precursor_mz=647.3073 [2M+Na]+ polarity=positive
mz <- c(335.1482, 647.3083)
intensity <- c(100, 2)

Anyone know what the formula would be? C17H20N4O2
Exercise: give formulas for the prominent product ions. 335.1482 C17H20N4NaO2+
Which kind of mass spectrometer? Bruker timsTOF Pro 2
CE: 20/40/60 eV combined
Collision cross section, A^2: 248.4
